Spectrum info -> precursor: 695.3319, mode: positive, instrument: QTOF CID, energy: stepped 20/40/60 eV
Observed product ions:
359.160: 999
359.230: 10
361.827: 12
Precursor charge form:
[2M+Na]+
Which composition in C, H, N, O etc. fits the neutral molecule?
C18H20N6O
